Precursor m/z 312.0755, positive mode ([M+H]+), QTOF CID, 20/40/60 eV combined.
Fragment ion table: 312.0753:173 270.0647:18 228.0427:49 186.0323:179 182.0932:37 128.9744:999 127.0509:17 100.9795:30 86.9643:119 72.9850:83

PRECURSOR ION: C13H15ClN3O4+
FORMULA: C13H14ClN3O4
SMILES: Cc1nnc(C2CN(C(=O)c3ccoc3Cl)CC(C)O2)o1
